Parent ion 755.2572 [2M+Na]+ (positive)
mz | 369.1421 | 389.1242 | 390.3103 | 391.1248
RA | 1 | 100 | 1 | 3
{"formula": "C18H23ClN2O4", "rdbe": "8", "instrument": "Bruker timsTOF Pro 2", "collision_energy": "20 eV", "ccs": "268.2"}
